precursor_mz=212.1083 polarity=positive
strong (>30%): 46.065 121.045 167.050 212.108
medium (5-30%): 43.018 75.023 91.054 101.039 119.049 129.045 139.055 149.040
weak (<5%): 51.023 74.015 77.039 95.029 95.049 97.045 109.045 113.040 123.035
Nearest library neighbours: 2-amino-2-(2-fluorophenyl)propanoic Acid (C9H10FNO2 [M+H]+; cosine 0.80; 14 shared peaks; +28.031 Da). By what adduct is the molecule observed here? [M+H]+. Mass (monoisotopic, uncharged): 211.1009. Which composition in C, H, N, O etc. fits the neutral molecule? C11H14FNO2. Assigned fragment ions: 167.050 C9H8FO2+, 149.040 C9H6FO+, 139.055 C8H8FO+, 121.045 C8H6F+, 119.049 C8H7O+, 75.023 C6H3+, 46.065 C2H8N+, 43.018 C2H3O+. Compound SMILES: CN(C)C(C)(C(=O)O)c1ccc(F)cc1. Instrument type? Orbitrap ID-X, MSn scans merged into one pseudo-MS2. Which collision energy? merged NCE 15/20/40/60.
